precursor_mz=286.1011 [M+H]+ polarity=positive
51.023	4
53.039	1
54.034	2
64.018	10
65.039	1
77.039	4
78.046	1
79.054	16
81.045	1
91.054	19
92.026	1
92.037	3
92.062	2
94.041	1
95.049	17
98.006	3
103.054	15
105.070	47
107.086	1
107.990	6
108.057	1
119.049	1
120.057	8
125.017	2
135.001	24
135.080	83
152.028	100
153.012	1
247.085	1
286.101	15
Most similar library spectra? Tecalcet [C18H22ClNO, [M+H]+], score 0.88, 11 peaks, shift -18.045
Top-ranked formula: C15H15N3OS
Ion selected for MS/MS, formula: C15H16N3OS+
Main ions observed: 152.028 C6H6N3S+, 135.080 C9H11O+, 105.070 C8H9+
Propose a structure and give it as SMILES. COc1ccc(C(C)Nc2ncnc3sccc23)cc1
MS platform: Orbitrap ID-X, MSn scans merged into one pseudo-MS2
Which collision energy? merged NCE 15/20/40/60
